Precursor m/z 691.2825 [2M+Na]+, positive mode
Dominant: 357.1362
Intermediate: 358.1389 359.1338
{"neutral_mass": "334.1463", "formula": "C16H22N4O2S", "rdbe": "8", "instrument": "Bruker timsTOF Pro 2", "collision_energy": "40 eV", "ccs": "260.1"}
